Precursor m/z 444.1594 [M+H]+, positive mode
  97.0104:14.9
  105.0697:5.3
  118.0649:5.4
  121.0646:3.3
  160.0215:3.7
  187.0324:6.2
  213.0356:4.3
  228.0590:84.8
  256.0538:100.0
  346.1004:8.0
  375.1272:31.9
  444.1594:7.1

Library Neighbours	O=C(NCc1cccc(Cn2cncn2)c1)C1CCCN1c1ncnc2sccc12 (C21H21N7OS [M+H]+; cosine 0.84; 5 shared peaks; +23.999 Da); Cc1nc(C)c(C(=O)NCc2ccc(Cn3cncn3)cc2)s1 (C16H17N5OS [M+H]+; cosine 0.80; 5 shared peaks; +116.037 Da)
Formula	C23H21N7OS
Precursor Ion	C23H22N7OS+
Smiles	Cc1nn(C)c2nc(-c3cccs3)cc(C(=O)NCc3ccccc3Cn3cncn3)c12
Instrument	Orbitrap ID-X
Collision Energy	stepped or merged NCE 20/30/60
